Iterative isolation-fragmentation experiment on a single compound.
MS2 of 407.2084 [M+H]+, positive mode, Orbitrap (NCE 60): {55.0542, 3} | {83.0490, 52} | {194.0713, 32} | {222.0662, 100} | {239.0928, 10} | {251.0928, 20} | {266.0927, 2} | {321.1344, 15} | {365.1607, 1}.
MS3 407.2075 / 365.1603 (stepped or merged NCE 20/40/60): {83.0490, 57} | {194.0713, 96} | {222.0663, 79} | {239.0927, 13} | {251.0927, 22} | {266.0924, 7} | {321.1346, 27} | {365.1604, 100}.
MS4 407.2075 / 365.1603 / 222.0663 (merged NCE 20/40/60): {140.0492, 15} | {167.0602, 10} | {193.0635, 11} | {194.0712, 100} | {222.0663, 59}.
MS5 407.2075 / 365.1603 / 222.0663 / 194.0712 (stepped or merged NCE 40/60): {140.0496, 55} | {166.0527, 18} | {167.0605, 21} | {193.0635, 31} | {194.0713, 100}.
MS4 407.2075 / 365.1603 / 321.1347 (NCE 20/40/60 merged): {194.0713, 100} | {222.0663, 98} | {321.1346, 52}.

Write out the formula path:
C23H27N4O3+, minus C3H6 gives C20H21N4O3+, minus C7H13NO2 gives C13H8N3O+, minus CO gives C12H8N3+
C23H27N4O3+, minus C3H6 gives C20H21N4O3+, minus C2H4O gives C18H17N4O2+
Deduce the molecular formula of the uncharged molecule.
C23H26N4O3
Compound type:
Organoheterocyclic compounds > Piperidines
Connectivity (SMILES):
CC(C)n1c(-c2cccc(C(=O)N3CCC4(CC3)OCCO4)c2)nc2cccnc21
